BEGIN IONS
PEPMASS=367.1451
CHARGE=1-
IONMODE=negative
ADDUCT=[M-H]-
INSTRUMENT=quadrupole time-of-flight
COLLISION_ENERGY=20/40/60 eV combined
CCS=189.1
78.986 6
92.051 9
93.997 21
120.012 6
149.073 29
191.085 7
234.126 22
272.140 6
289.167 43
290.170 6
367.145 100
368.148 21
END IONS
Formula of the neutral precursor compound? C16H24N4O4S
Enter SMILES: CNC(=O)c1cccc(NC(=O)CN2CCCN(S(C)(=O)=O)CC2)c1
